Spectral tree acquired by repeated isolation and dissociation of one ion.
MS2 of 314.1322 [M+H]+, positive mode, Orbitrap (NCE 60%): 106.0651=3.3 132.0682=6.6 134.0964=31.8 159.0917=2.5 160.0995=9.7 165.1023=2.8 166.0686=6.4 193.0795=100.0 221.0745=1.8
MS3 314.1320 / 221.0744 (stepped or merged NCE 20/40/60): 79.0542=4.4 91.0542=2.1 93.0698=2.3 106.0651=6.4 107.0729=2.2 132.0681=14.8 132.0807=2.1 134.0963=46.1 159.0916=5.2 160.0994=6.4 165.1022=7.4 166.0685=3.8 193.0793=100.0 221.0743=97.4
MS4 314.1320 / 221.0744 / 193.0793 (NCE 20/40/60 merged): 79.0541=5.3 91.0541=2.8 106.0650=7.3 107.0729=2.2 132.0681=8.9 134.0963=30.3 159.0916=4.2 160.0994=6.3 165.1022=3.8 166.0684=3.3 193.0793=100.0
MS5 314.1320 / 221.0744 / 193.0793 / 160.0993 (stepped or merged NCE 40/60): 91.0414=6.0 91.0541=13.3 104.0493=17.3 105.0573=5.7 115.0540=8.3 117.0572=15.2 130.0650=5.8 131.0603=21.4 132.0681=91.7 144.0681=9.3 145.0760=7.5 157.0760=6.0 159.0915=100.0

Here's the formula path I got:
C17H20N3OS+, minus C6H7N gives C11H13N2OS+, minus CO gives C10H13N2S+, minus HS gives C10H12N2+
{"formula": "C17H19N3OS", "smiles": "Cc1nc(SCC(=O)Nc2ccccc2)nc2c1CCCC2"}
